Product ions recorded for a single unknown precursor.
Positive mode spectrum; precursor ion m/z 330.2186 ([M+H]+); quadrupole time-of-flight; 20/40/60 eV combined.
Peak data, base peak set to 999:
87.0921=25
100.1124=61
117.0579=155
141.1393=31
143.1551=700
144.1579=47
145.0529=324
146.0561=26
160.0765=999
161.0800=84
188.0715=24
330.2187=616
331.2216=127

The [M+H]+ assignment implies a neutral mass of 330.2186 - 1.0073 = 329.2113 Da.
For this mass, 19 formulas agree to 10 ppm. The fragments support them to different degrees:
C10H29FN7O2P +2.7 ppm, 71%
C19H27N3O2 +3.0 ppm, 89%
C12H24FN9O +7.7 ppm, 50%
Best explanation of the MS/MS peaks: C19H27N3O2 (+3.0 ppm, RDBE 8).
Main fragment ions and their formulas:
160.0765 C10H10NO+, loss of C9H18N2O
145.0529 C9H7NO+, loss of C10H21N2O
143.1551 C8H19N2+, loss of C11H9NO2
141.1393 C8H17N2+, loss of C11H11NO2
117.0579 C8H7N+, loss of C11H21N2O2
100.1124 C6H14N+, loss of C13H14N2O2
For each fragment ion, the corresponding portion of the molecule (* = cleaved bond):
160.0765 *Cc1c[nH]c2ccc(OC)cc12
145.0529 *c1c[nH]c2ccc(OC)cc12
143.1551 *N1CCN(C)CC1C(C)C
141.1393 *N1CCN(C)CC1C(C)C
Answer: C19H27N3O2, COc1ccc2[nH]cc(CC(=O)N3CCN(C)CC3C(C)C)c2c1
